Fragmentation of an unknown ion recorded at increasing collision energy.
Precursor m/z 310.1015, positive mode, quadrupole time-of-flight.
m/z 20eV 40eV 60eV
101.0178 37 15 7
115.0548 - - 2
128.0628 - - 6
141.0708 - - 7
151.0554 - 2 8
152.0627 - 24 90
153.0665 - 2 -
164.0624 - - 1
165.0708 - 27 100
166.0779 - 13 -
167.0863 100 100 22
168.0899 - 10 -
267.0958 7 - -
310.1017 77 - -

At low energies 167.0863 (C13H11+) dominates the spectrum; 165.0708 (C13H9+) does so at high energies.
Which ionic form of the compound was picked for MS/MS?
[M+H]+
Main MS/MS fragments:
167.0863 C13H11+; 165.0708 C13H9+; 101.0178 C3H5N2S+
Suggest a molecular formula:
C17H15N3OS
What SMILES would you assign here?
Cc1nnsc1C(=O)NC(c1ccccc1)c1ccccc1
